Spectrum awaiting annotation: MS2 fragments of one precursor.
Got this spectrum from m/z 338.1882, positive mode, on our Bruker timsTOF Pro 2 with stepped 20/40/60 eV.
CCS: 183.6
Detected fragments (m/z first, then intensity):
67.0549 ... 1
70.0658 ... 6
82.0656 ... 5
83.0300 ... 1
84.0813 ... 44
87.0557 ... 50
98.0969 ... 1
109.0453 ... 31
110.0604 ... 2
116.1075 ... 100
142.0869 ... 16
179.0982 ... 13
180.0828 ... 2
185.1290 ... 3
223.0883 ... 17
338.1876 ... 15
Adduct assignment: [M+H]+
What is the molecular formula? C17H24FN3O3
Proposed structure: COC1CCCN(C(=O)NCCNC(=O)Cc2ccc(F)cc2)C1
